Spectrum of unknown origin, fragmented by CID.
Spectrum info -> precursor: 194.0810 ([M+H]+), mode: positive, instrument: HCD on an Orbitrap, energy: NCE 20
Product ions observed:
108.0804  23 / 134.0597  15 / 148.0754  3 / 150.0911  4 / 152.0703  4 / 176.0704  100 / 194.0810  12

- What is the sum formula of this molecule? C10H11NO3
- Structure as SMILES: CC(=O)Nc1cccc(C(=O)O)c1C
- Best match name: 3-ACETAMIDO-2-METHYLBENZOIC ACID
